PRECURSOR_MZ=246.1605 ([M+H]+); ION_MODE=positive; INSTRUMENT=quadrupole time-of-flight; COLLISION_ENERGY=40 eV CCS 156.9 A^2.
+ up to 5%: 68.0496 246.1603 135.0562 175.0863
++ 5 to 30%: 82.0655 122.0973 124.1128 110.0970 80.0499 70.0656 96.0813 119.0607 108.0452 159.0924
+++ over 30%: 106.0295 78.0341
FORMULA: C14H19N3O
GROUPS: amide, tertiary amine, pyridine, pyrrolidine
NAME: N-[(1-cyclopropylpyrrolidin-3-yl)methyl]pyridine-4-carboxamide
SMILES: O=C(NCC1CCN(C2CC2)C1)c1ccncc1
